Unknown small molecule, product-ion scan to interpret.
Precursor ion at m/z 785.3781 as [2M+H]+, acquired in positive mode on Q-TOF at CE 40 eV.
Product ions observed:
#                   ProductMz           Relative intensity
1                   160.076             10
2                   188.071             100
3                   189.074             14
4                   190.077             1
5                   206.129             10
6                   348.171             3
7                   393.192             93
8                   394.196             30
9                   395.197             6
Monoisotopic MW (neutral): 392.1848. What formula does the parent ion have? C44H49N8O6+. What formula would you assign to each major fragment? 393.192 C22H25N4O3+, 206.129 C11H16N3O+, 188.071 C11H10NO2+. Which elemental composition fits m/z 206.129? C11H16N3O+. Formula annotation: C22H24N4O3. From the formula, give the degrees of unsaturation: 13. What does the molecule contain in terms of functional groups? amide; lactam; tertiary amine; benzene ring. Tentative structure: NC(=O)CN1CCc2ccc(NC(=O)CN3CCc4ccccc4C3=O)cc2C1.
